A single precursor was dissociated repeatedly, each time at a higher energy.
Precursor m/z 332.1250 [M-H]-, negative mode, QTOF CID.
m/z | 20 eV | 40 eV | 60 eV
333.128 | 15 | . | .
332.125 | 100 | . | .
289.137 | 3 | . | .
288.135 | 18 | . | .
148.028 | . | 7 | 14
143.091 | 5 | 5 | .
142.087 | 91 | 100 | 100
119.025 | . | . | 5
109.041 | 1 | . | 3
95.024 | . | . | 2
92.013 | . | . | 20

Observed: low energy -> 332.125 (C16H18N3O5-) base peak; high energy -> 142.087 (C7H12NO2-) base peak.
1. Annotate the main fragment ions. 288.135 C15H18N3O3-; 148.028 C7H4N2O2-; 142.087 C7H12NO2-
2. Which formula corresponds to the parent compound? C16H19N3O5
3. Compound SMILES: CC1CC(C(=O)O)CN(C(=O)CCc2nc(-c3ccoc3)no2)C1
